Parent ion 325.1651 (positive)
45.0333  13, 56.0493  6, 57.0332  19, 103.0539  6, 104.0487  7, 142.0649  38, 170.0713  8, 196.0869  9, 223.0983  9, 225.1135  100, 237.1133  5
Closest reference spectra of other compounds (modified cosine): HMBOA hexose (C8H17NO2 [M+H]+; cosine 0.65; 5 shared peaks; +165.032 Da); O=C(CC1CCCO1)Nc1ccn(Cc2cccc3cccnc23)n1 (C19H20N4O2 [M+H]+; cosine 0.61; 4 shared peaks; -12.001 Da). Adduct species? [M+H]+. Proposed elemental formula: C18H20N4O2. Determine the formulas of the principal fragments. 237.1133 C14H13N4+, 225.1135 C13H13N4+, 223.0983 C13H11N4+, 196.0869 C12H10N3+, 170.0713 C10H8N3+, 57.0332 C3H5O+, 56.0493 C3H6N+, 45.0333 C2H5O+. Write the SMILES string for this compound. CN(CC1COCCO1)c1cc(-c2ccccc2)nc2ccnn12. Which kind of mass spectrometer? Orbitrap ID-X. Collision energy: NCE 60.
